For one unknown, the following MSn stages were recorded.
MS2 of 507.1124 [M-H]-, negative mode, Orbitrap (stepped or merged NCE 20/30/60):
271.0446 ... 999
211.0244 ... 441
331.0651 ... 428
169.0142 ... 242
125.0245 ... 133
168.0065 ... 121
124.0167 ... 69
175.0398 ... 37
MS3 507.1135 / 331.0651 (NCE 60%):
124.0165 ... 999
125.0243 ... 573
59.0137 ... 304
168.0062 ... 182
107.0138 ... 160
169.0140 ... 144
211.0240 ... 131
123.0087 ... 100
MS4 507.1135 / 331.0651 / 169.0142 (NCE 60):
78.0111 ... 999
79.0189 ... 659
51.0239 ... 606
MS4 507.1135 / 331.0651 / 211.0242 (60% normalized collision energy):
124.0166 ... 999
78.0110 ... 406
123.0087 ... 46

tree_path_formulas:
C23H23O13-, minus C10H8O3 gives C13H15O10-, minus C6H10O5 gives C7H5O5-
C23H23O13-, minus C10H8O3 gives C13H15O10-, minus C4H8O4 gives C9H7O6-
Formula	C23H24O13
Class	Benzene and substituted derivatives / Benzoic acids and derivatives
Name	5,8-dihydroxy-4-oxo-1,2,3,4-tetrahydro-1-naphthalenyl 6-o-(3,4,5-trihydroxybenzoyl)-beta-d-glucopyranoside
Smiles	C1CC(OC2OC(COC(=O)c3cc(O)c(O)c(O)c3)C(O)C(O)C2O)c2c(O)ccc(O)c2C1=O
